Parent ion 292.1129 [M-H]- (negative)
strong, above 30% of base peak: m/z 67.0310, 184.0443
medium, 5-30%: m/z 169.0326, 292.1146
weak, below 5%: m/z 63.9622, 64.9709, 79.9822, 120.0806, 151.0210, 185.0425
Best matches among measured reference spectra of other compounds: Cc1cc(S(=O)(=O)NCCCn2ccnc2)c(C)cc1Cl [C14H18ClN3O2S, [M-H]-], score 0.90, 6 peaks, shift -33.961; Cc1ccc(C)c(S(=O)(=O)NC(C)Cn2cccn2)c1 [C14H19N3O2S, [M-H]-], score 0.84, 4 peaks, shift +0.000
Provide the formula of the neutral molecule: C14H19N3O2S
Major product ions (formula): 184.0443 C8H10NO2S-; 169.0326 C8H9O2S-; 67.0310 C3H3N2-; 64.9709 HO2S-
Key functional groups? sulfonamide, benzene ring, imidazole
What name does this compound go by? N-[3-(1H-imidazol-1-yl)propyl]-2,5-dimethylbenzene-1-sulfonamide
Structure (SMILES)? Cc1ccc(C)c(S(=O)(=O)NCCCn2ccnc2)c1
Instrument: Bruker timsTOF Pro 2
Energy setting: 40 eV
Collision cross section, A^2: 170.5
